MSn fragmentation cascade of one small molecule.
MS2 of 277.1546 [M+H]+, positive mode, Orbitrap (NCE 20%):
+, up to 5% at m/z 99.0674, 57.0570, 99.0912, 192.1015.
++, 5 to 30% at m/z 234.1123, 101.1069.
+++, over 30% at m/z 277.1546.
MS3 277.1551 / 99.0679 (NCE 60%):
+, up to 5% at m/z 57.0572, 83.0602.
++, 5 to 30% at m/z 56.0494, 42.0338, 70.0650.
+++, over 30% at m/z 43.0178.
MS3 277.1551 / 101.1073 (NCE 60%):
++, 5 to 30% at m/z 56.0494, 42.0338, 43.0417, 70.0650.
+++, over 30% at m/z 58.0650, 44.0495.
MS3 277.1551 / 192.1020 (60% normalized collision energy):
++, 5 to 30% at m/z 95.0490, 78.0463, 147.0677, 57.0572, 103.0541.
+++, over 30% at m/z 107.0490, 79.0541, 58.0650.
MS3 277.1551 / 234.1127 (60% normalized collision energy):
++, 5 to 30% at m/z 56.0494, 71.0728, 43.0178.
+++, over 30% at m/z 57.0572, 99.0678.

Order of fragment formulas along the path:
C15H21N2O3+, minus C10H12NO2 gives C5H9NO+
C15H21N2O3+, minus C10H8O3 gives C5H13N2+
C15H21N2O3+, minus C4H7NO gives C11H14NO2+
C15H21N2O3+, minus C2H5N gives C13H16NO3+
formula	C15H20N2O3
smiles	c1cc(C(C)=O)ccc1OCC(=O)N1CCN(C)CC1
